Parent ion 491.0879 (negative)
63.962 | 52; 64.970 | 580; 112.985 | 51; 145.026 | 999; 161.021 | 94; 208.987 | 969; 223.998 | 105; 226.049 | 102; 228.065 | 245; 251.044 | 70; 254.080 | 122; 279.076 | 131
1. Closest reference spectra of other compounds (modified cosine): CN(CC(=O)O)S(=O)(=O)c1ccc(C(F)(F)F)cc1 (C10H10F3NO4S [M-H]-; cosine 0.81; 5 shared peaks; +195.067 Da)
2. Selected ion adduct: [M-H]-
3. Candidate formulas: C15H27Cl2FN6O3S2 (+0.9 ppm), C21H18F6N2O3S (+1.9 ppm), C13H14F6N8O6 (+2.3 ppm), C23H19F3N2O5S (-3.1 ppm), C12H24F4N4O8S2 (-4.0 ppm); 265 CHNOPSFCl formulas within 5 ppm
4. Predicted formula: C23H19F3N2O5S
5. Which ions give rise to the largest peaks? 64.970 HO2S-, 63.962 O2S-
6. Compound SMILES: O=C(Nc1ccc2c(c1)OCCO2)c1ccc(CNS(=O)(=O)c2cccc(C(F)(F)F)c2)cc1
7. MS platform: Orbitrap ID-X
8. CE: NCE 45
